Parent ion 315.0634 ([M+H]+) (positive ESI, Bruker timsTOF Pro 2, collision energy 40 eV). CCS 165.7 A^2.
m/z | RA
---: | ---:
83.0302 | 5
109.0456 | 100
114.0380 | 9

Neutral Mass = 314.0559
Precursor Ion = C13H16FN2O2S2+
Fragments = 109.0456 C7H6F+
Diagnostic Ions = 109.0456 = fluorobenzyl
Formula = C13H15FN2O2S2
Rdbe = 7
Groups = sulfonamide; benzene ring; thiazole; aryl fluoride
Smiles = Cc1cnc(CCNS(=O)(=O)Cc2ccccc2F)s1
